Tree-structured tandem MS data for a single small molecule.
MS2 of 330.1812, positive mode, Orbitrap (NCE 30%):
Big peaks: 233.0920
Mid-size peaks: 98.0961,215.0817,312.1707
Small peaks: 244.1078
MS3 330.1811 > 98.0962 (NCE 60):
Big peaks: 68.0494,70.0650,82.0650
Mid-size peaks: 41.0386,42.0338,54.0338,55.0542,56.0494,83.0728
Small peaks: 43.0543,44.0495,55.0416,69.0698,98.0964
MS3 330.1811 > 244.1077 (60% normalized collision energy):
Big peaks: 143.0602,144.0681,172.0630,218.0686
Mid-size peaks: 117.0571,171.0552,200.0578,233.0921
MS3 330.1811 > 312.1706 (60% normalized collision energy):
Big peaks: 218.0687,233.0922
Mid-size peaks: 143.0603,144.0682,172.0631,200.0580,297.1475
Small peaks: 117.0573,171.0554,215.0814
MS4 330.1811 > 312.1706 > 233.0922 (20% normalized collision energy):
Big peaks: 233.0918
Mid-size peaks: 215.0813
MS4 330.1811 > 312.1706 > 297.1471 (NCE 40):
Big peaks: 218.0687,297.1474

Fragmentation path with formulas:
C18H24N3O3+ -(C12H12N2O3)-> C6H12N+
C18H24N3O3+ -(C5H10O)-> C13H14N3O2+
C18H24N3O3+ -(H2O)-> C18H22N3O2+ -(CH3)-> C17H19N3O2+
{"adduct": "[M+H]+", "formula": "C18H23N3O3", "smiles": "COc1ccc(C)cc1-n1cnc(C(=O)N2CCCC2(C)CO)c1"}
